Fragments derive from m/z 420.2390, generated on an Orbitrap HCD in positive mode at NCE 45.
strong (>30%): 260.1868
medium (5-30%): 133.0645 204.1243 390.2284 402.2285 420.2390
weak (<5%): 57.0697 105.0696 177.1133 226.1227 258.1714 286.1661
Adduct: [M+H]+
Neutral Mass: 419.2321
Formula: C24H29N5O2
Groups: amide; benzene ring; piperidine
Smiles: CC(C)(C)c1ccc2nnc(C3CCN(C(=O)C4COc5ccccc5C4)CC3)n2n1
